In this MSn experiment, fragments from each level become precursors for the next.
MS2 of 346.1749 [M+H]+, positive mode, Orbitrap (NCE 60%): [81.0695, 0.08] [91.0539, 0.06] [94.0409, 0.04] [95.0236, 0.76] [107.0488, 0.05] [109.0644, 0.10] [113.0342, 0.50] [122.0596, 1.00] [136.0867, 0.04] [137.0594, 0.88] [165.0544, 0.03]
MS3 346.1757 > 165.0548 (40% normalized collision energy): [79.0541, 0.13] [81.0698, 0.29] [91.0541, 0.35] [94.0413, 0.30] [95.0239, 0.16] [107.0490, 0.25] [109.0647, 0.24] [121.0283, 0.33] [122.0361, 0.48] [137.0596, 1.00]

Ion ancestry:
C18H24N3O4+ -(C9H15N3O)-> C9H9O3+
Predicted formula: C18H23N3O4
Which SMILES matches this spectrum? CCC(CC)n1nccc1C(=O)NC(C(=O)OC)c1cccc(O)c1
